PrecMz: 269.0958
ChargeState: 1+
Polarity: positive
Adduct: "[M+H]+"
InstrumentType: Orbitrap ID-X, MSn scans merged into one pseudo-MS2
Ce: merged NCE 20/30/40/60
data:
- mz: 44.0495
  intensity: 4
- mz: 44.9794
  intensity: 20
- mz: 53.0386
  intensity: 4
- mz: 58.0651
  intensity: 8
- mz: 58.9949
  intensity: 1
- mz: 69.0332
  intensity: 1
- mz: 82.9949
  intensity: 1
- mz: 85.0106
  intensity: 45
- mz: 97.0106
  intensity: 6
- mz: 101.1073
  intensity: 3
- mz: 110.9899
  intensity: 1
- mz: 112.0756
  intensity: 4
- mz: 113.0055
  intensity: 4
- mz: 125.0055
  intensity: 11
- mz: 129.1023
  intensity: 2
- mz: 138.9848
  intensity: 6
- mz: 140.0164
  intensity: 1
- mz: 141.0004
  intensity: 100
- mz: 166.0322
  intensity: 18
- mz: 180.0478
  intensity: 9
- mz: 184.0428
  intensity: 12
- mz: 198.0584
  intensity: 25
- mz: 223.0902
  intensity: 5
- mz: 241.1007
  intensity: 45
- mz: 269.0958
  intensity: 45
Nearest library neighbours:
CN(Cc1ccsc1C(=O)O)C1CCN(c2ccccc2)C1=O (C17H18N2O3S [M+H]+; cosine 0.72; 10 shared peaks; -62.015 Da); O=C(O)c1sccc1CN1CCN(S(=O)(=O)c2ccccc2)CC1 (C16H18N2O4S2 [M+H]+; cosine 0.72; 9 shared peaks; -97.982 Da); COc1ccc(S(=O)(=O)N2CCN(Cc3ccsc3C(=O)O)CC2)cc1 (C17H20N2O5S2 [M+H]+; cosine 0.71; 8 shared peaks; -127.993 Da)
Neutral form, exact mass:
268.0882
Identify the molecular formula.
C12H16N2O3S
Determine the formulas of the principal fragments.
241.1007 C11H17N2O2S+; 198.0584 C9H12NO2S+; 184.0428 C8H10NO2S+; 180.0478 C9H10NOS+; 166.0322 C8H8NOS+; 141.0004 C6H5O2S+; 125.0055 C6H5OS+; 85.0106 C4H5S+
Mass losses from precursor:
CO (carbon monoxide) to 241.1007
Structural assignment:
CC1(C)C(=O)NCCN1Cc1ccsc1C(=O)O
